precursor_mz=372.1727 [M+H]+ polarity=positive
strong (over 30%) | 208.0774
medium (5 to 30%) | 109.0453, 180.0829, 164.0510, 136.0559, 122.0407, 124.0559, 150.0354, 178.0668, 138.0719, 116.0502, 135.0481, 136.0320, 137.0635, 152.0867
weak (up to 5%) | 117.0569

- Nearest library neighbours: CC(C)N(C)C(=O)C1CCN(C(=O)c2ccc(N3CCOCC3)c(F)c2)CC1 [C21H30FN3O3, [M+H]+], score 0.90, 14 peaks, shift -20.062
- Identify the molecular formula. C20H22FN3O3
- Predicted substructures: amide; aniline nitrogen; benzene ring; morpholine; aryl fluoride
- Report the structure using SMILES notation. CNC(=O)c1ccc(C)c(NC(=O)c2ccc(N3CCOCC3)c(F)c2)c1
- Assigned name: 3-fluoro-N-[2-methyl-5-(methylcarbamoyl)phenyl]-4-(morpholin-4-yl)benzamide
- MS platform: Bruker timsTOF Pro 2
- Collision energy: 60 eV
- CCS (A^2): 186.4
